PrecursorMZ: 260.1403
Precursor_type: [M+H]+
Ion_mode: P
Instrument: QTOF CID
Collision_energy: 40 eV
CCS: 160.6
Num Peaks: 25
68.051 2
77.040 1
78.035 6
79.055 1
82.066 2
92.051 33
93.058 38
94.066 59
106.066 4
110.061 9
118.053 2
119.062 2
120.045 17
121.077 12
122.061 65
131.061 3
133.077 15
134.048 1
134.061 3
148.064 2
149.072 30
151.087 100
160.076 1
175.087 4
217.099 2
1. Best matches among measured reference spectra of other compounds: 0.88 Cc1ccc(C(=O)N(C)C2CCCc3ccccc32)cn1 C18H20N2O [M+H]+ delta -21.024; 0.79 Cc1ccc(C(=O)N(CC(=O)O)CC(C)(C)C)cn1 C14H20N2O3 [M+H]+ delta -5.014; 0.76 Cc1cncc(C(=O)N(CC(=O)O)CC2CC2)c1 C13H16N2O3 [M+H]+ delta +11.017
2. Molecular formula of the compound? C14H17N3O2
3. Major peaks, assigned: 151.087 C8H11N2O+; 122.061 C7H8NO+; 94.066 C6H8N+
4. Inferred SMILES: Cc1ccc(C(=O)N(C)Cc2c(C)noc2C)cn1
5. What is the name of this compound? N-[(3,5-dimethyl-1,2-oxazol-4-yl)methyl]-N,6-dimethylpyridine-3-carboxamide
